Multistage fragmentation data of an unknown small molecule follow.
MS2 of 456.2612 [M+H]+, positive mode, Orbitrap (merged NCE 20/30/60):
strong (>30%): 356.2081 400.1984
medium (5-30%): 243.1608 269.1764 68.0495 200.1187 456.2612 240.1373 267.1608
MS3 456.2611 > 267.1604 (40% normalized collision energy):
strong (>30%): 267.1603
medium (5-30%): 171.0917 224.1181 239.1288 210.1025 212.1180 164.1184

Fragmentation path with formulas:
C24H34N5O4+ -(C8H15NO4)-> C16H19N4+
FORMULA: C24H33N5O4
SMILES: O=C(OC(C)(C)C)N1CC(N2CCN(c3cc(C)nn3-c3ccccc3)CC2)CC1C(=O)O
